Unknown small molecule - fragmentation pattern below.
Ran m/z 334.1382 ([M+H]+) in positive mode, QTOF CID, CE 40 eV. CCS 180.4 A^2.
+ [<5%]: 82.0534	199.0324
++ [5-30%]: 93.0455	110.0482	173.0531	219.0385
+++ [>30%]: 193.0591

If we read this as [M+H]+, the neutral should be 334.1382 - 1.0073 = 333.1309 Da.
Accurate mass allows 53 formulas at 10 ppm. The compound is C14H18F3N3O3 (+2.7 ppm, 6 rings plus double bonds).
Annotated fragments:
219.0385 C8H6F3N2O2+, loss of C6H13NO
193.0591 C7H8F3N2O+, loss of C7H11NO2
Substructures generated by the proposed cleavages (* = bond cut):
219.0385 *C(=O)Nc1ccnc(OCC(F)(F)F)c1
193.0591 *Nc1ccnc(OCC(F)(F)F)c1
This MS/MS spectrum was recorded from CC1(NC(=O)Nc2ccnc(OCC(F)(F)F)c2)CCOCC1, which has the formula C14H18F3N3O3.
